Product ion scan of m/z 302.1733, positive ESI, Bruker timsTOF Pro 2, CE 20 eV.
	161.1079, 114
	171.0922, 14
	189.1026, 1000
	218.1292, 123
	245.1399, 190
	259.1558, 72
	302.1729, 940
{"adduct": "[M+H]+", "neutral_mass": "301.1651", "candidate_formulas": "C14H19N7O (+3.0 ppm), C10H25ClFN5O2 (-6.8 ppm), C9H19F4N7 (+7.4 ppm), C13H23N3O5 (+7.5 ppm), C13H26F3NOS (-9.0 ppm); 21 CHNOPSFCl formulas within 10 ppm", "formula": "C14H19N7O", "smiles": "CC1CN(c2ccccn2)CC1C(=O)NCc1nnnn1C"}
